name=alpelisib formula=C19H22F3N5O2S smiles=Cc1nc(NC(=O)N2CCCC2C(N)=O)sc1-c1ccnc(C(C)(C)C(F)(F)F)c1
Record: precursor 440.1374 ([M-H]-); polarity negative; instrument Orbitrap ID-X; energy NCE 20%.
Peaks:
masses = [440.135,300.078,139.051,259.052];
heights = [100,58,7,4];
label = ["C19H21F3N5O2S-","","C6H7N2O2-",""]
